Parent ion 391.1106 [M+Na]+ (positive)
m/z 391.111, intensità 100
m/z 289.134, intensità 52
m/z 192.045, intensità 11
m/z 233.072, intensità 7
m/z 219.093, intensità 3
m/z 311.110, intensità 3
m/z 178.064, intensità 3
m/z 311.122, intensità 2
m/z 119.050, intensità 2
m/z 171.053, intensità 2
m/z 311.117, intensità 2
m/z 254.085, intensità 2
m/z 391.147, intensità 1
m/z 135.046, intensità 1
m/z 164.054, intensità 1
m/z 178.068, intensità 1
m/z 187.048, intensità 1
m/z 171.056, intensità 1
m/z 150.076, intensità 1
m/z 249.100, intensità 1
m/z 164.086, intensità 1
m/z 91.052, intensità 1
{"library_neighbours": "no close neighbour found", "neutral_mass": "368.1206", "candidate_formulas": "C17H21FN2O4S (+2.1 ppm), C13H20F3N4O3P (-3.1 ppm), C11H20N4O10 (+9.3 ppm); 117 CHNOPSFCl formulas within 10 ppm", "formula": "C17H21FN2O4S", "fragments": "311.110 C16H20FO3S+; 289.134 C16H18FN2O2+; 233.072 C12H10FN2O2+; 219.093 C12H12FN2O+", "smiles": "CC(CS(C)(=O)=O)N(C(=O)c1cc2c(cc1F)NC(=O)CC2)C1CC1", "instrument": "Bruker timsTOF Pro 2", "collision_energy": "20/40/60 eV combined", "ccs": "188.9"}
